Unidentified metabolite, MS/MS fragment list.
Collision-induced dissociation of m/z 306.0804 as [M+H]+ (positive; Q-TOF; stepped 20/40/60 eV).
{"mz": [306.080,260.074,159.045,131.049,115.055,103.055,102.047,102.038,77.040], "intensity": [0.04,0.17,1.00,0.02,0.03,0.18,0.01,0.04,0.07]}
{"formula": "C15H15NO4S", "rdbe": "9", "groups": "carboxylic acid, amide, thioether, benzene ring, furan", "smiles": "Cc1c(C(=O)NC2(C(=O)O)CCSC2)oc2ccccc12", "name": "3-(3-methyl-1-benzofuran-2-amido)thiolane-3-carboxylic acid"}
